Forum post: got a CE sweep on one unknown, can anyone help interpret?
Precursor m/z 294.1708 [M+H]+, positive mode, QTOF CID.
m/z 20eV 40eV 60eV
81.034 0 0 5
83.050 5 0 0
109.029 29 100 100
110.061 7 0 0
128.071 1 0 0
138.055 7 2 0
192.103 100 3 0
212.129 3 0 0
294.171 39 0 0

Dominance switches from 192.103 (C11H14NO2+) to 109.029 (C6H5O2+) across the collision energy range.
1. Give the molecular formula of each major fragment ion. 192.103 C11H14NO2+; 109.029 C6H5O2+
2. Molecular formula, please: C16H23NO4
3. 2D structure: Cc1ccoc1C(=O)N1CCC(OCC2CCOC2)CC1
4. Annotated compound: 1-(3-methylfuran-2-carbonyl)-4-[(oxolan-3-yl)methoxy]piperidine
